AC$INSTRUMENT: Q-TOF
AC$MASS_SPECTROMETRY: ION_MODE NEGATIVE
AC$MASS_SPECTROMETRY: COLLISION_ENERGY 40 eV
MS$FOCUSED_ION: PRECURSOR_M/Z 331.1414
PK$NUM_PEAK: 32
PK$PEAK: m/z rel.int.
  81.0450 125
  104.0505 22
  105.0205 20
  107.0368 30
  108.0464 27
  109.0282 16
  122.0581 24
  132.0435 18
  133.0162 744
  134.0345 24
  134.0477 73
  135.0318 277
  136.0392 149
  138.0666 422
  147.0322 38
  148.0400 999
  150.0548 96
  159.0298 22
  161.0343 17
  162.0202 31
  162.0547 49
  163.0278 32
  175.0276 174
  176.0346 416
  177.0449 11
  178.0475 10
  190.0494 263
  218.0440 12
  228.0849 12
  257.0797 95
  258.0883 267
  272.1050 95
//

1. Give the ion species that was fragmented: [M-H]-
2. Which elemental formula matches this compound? C16H20N4O4
3. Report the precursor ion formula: C16H19N4O4-
4. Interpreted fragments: 258.0883 C13H12N3O3-, 190.0494 C10H8NO3-, 176.0346 C9H6NO3-, 150.0548 C8H8NO2-, 148.0400 C8H6NO2-, 138.0666 C6H8N3O-, 136.0392 C7H6NO2-, 81.0450 C4H5N2-
5. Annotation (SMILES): c1(C)cnn(CC(=O)NCc2ccc(OCC(N)=O)c(OC)c2)c1
6. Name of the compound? 2-(2-methoxy-4-{[2-(4-methyl-1H-pyrazol-1-yl)acetamido]methyl}phenoxy)acetamide
